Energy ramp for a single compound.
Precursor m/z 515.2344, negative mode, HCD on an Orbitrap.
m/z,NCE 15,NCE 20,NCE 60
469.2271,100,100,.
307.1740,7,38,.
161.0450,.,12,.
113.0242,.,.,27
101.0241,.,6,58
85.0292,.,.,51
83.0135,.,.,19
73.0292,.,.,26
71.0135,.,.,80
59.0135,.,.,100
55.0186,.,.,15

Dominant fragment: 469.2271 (C20H37O12-) at low energy, 59.0135 (C2H3O2-) at high energy.
1. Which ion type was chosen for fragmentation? [M+HCOO]-
2. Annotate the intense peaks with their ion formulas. 469.2271 C20H37O12-; 307.1740 C14H27O7-; 161.0450 C6H9O5-; 113.0242 C5H5O3-; 101.0241 C4H5O3-; 85.0292 C4H5O2-; 83.0135 C4H3O2-; 73.0292 C3H5O2-
3. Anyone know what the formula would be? C20H38O12
4. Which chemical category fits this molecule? Lipids and lipid-like molecules > Fatty Acyls > Fatty acyl glycosides
5. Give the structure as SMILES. OC1C(O)C(CO)OC(OC2C(OCCC(O)CCC(C)C)OC(CO)C(O)C2O)C1O
